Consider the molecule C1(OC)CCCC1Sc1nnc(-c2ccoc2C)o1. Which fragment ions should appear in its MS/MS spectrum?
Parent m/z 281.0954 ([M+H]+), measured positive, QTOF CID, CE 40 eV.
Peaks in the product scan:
183.023   5 C7H7N2O2S+
149.035   10 C7H5N2O2+
140.017   4 C6H6NOS+
113.006   16 C5H5OS+
109.028   5
107.037   29
106.030   5
99.081   100 C6H11O+
96.045   5
85.010   3 C4H5S+
67.055   25 C5H7+
